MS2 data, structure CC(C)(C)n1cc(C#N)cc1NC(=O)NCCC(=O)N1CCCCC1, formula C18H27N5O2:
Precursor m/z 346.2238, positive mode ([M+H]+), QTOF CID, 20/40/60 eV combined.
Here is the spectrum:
| m/e | intensity % | ion |
| ----- | ----- | ----- |
| 157.134 | 100 | C8H17N2O+ |
| 140.108 | 69 | C8H14NO+ |
| 134.036 | 59 | C6H4N3O+ |
| 183.114 | 53 | C9H15N2O2+ |
| 86.097 | 36 | C5H12N+ |
| 112.077 | 17 | C6H10NO+ |
| 108.056 | 14 | C5H6N3+ |
| 346.224 | 12 | C18H28N5O2+ |
| 164.119 | 9 | C9H14N3+ |
| 106.041 | 7 | C5H4N3+ |
| 190.098 | 5 | C10H12N3O+ |
| 69.070 | 5 | C5H9+ |
CCS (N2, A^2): 195.9
